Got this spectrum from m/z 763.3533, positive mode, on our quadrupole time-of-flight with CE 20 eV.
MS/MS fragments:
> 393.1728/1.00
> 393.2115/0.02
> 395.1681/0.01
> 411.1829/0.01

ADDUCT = [2M+Na]+
FORMULA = C20H26N4OS
PRECURSOR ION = C40H52N8NaO2S2+
RDBE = 10
